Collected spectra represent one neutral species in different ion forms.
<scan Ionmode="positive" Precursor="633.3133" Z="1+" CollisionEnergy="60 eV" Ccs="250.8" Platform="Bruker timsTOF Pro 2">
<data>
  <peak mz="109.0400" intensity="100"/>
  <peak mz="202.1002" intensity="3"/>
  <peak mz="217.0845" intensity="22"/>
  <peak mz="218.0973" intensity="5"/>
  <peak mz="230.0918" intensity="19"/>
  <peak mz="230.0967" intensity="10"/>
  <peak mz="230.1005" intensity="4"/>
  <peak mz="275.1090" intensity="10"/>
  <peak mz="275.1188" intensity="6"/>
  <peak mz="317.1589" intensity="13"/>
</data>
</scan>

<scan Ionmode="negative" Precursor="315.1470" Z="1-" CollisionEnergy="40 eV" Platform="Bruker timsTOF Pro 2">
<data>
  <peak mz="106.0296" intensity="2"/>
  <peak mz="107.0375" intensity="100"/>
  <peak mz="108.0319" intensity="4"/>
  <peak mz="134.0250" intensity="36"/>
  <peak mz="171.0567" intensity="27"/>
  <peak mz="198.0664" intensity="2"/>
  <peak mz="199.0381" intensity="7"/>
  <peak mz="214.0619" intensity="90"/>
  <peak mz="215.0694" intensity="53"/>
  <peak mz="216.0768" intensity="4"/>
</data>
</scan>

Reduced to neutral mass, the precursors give 316.1530 from 633.3133 as [2M+H]+, 316.1543 from 315.1470 as [M-H]-.
formula: C16H20N4O3
fragments: from the [M-H]- precursor, 216.0768 C11H10N3O2-, 214.0619 C11H8N3O2-, 171.0567 C10H7N2O-, 134.0250 C7H4NO2-, 108.0319 C5H4N2O-
smiles: CC(C)NC(=O)COc1ccc(NC(=O)c2cnn(C)c2)cc1
